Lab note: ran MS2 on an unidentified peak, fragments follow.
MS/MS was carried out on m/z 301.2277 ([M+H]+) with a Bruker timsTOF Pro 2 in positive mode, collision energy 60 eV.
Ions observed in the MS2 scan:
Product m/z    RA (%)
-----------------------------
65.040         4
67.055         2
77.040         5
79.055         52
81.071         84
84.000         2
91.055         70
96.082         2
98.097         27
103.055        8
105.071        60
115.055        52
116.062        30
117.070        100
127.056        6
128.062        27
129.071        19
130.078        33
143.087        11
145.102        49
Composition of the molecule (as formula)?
C19H28N2O
Candidate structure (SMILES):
CC(=O)NC1CCC(NCC2CCc3ccccc3C2)CC1
